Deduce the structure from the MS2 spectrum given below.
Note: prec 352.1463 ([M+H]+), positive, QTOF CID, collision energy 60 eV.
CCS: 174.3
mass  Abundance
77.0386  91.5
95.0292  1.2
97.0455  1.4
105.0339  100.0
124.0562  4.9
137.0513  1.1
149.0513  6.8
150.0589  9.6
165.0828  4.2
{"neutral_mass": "351.1383", "precursor_ion": "C20H19FN3O2+", "fragments": "150.0589 C8H7FN2+, 149.0513 C8H6FN2+, 77.0386 C6H5+", "diagnostic_ions": "77.0386 = phenyl", "formula": "C20H18FN3O2", "rdbe": "13", "groups": "amide, aniline nitrogen, benzene ring, aryl fluoride", "smiles": "Cc1noc(-c2ccccc2)c1C(=O)N1CCN(C)c2ccc(F)cc21"}
